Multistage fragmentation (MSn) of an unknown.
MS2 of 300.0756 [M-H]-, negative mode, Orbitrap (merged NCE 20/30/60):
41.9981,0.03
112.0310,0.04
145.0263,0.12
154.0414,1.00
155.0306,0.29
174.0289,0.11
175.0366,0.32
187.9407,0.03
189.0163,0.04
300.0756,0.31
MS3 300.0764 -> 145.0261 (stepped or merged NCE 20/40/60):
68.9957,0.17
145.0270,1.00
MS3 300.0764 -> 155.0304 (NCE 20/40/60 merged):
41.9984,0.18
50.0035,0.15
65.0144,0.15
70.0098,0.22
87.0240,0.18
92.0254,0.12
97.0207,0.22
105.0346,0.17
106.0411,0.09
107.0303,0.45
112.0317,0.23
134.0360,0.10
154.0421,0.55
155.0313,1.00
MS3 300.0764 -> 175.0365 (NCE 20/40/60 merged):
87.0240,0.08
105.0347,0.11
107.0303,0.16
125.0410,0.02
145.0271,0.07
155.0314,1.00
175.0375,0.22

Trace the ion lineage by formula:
C13H10F4N3O- -(C6H6FN3O)-> C7H4F3-
Question: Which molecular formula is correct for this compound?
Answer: C13H11F4N3O
Question: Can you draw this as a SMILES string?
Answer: OC(CNc1ncc(F)cn1)c1ccc(C(F)(F)F)cc1
